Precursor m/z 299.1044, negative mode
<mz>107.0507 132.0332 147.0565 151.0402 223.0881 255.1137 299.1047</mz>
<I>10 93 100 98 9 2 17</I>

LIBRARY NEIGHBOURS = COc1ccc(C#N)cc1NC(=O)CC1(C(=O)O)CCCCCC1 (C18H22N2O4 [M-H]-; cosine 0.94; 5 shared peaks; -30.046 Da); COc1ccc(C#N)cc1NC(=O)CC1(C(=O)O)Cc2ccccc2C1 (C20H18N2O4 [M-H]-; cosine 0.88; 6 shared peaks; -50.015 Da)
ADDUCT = [M-H]-
FORMULA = C16H16N2O4
FRAGMENTS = 223.0881 C14H11N2O-; 151.0402 C8H7O3-; 147.0565 C8H7N2O-; 132.0332 C7H4N2O-; 107.0507 C7H7O-
SMILES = COc1ccc(C#N)cc1NC(=O)C1CC=CCC1C(=O)O
INSTRUMENT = Bruker timsTOF Pro 2
COLLISION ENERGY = 20 eV
CCS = 169.7
